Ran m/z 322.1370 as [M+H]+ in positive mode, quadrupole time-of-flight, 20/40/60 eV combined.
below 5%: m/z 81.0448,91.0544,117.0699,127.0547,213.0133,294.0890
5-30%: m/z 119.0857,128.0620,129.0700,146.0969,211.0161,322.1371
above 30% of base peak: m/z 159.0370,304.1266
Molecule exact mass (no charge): 321.1289. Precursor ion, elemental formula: C16H18F2N3O2+. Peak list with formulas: 304.1266 C16H16F2N3O+; 159.0370 C6H5F2N2O+; 119.0857 C9H11+. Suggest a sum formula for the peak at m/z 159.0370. C6H5F2N2O+. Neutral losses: H2O (water) to 304.1266. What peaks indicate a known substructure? 91.0544 = benzyl/tropylium. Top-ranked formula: C16H17F2N3O2. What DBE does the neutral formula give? 9. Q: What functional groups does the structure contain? amide, alcohol, benzene ring, pyrazole. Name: {2-[5-(difluoromethyl)-1-methyl-1H-pyrazole-3-carbonyl]-1,2,3,4-tetrahydroisoquinolin-1-yl}methanol. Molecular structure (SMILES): c1ccc2c(c1)C(CO)N(C(=O)c1cc(C(F)F)n(C)n1)CC2.
